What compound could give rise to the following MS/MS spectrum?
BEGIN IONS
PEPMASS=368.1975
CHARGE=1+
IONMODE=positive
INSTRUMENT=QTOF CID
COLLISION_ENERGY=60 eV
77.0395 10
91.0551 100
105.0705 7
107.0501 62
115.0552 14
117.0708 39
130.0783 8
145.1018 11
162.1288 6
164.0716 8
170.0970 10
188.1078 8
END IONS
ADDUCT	[M+H]+
FORMULA	C21H25N3O3
SMILES	C(c1ccccc1)C1CCCN1C(=O)NCc1cccc(OCC(N)=O)c1
NAME	2-benzyl-N-{[3-(carbamoylmethoxy)phenyl]methyl}pyrrolidine-1-carboxamide
